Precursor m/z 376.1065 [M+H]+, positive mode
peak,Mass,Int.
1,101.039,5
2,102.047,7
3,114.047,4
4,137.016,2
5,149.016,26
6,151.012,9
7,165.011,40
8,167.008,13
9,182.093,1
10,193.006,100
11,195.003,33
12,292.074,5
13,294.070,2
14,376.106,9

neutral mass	375.0986
formula	C18H18ClN3O4
smiles	COC1CC(c2nnc(C)o2)N(C(=O)C2=Cc3cc(Cl)ccc3OC2)C1
instrument	Bruker timsTOF Pro 2
collision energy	stepped 20/40/60 eV
ccs	190.0
